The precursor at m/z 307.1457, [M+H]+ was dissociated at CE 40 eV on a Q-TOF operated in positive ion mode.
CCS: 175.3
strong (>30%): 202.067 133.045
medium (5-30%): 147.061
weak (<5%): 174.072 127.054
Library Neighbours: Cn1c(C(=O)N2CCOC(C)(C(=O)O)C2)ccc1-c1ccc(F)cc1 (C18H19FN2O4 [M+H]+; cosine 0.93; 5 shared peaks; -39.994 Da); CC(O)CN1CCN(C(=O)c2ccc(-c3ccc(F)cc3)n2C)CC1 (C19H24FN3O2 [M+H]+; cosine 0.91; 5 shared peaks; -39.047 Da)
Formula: C16H19FN2O3
Precursor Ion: C16H20FN2O3+
Fragments: 202.067 C12H9FNO+; 174.072 C11H9FN+
Smiles: Cn1c(C(=O)NC(C)(CO)CO)ccc1-c1ccc(F)cc1
